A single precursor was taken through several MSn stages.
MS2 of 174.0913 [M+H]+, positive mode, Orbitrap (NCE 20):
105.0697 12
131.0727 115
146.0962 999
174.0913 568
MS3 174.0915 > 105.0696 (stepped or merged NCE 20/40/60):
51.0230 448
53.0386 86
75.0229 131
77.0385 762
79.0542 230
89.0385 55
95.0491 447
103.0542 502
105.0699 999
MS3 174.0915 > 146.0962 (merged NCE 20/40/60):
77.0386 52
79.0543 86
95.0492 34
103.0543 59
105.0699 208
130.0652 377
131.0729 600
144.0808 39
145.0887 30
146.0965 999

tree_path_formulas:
C11H12NO+ -(CO)-> C10H12N+
1. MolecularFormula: C11H11NO
2. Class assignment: Indoles and derivatives
3. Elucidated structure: Cc1cccc2c(C=O)cn(C)c12
4. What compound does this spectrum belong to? 1,7-dimethyl-1H-indole-3-carbaldehyde
